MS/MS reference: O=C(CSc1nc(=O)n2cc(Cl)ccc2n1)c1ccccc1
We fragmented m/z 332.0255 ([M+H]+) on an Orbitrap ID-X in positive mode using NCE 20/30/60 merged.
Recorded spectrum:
332.0255 103
211.9680 59
186.9725 31
185.9885 42
105.0331 999
95.0487 198
91.0538 50
77.0383 28
